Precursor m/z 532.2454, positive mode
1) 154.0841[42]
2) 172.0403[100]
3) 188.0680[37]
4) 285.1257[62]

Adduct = [M+Na]+
Formula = C25H39N3O6S
Rdbe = 8
Class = Organic acids and derivatives > Carboxylic acids and derivatives > Amino acids, peptides, and analogues
Smiles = S(C)CCC(NC(=O)OC(C)(C)C)C(=O)NC(CC(C)C)C(=O)NC(Cc1ccccc1)C(=O)O
Name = Boc-Met-Leu-Phe-OH
Instrument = Orbitrap ID-X
Collision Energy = NCE 60
